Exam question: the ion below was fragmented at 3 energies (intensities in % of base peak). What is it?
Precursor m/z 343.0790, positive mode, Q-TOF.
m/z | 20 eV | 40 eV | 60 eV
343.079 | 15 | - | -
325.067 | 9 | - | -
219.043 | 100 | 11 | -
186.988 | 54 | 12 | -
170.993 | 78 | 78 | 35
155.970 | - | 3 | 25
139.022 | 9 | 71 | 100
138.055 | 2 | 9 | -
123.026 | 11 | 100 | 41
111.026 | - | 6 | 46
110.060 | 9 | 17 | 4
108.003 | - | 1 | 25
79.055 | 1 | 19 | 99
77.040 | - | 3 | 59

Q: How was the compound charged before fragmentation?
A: [M+H]+
Q: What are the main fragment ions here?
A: 219.043 C7H11N2O4S+, 186.988 C7H7O2S2+, 170.993 C7H7OS2+, 155.970 C6H4OS2+, 123.026 C7H7S+, 111.026 C6H7S+, 110.060 C6H8NO+, 108.003 C6H4S+
Q: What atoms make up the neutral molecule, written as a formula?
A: C14H18N2O4S2
Q: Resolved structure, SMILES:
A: CSc1ccc(S(=O)(=O)N2CC3(CC(O)CNC3=O)C2)cc1
